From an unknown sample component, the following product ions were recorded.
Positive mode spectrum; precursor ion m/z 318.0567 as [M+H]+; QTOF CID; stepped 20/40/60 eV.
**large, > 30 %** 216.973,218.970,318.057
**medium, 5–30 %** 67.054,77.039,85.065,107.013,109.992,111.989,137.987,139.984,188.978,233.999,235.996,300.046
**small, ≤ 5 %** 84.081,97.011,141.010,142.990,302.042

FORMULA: C13H16ClNO4S
GROUPS: amide; benzene ring; aryl chloride
SMILES: CS(=O)(=O)c1ccc(Cl)c(C(=O)NCC2CCCO2)c1
